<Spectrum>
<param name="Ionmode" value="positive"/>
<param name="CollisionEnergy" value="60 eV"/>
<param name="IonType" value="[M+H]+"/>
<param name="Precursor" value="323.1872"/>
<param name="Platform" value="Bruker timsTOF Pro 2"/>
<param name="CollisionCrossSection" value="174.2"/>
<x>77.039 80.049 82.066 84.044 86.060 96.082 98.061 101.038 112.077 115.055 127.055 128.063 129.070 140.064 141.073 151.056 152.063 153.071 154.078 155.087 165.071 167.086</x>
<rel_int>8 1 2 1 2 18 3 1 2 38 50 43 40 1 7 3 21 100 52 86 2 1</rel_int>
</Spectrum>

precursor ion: C19H23N4O+
fragments: 155.087 C12H11+, 154.078 C12H10+, 153.071 C12H9+, 128.063 C10H8+, 127.055 C10H7+
diagnostic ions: 77.039 = phenyl
formula: C19H22N4O
smiles: OC1(Cn2ccnn2)CCN(CCc2ccc3ccccc3c2)C1
